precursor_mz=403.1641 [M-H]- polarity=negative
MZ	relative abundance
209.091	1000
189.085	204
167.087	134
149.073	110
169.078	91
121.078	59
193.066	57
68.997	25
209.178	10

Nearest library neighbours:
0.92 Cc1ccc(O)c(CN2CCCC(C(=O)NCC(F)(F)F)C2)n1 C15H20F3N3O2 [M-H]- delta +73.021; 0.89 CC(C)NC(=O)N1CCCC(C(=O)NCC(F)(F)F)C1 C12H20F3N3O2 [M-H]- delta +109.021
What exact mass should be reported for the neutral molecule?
404.1712
Which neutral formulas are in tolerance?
C22H23F3N2O2 (+0.5 ppm), C17H24N8O2S (-7.2 ppm), C16H30F2O7S (+8.3 ppm), C15H26ClFN8S (+9.9 ppm); 128 CHNOPSFCl formulas within 10 ppm
Give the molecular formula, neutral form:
C22H23F3N2O2
Assign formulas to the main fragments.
209.091 C8H12F3N2O-, 169.078 C8H10FN2O-, 167.087 C13H11-
Anyone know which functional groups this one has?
amide; benzene ring; piperidine; trifluoromethyl
Compound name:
1-(2-{[1,1'-biphenyl]-4-yl}acetyl)-N-(2,2,2-trifluoroethyl)piperidine-4-carboxamide
Which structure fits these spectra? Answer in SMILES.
O=C(NCC(F)(F)F)C1CCN(C(=O)Cc2ccc(-c3ccccc3)cc2)CC1
Instrument:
Bruker timsTOF Pro 2
Which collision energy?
40 eV
CCS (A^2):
205.1
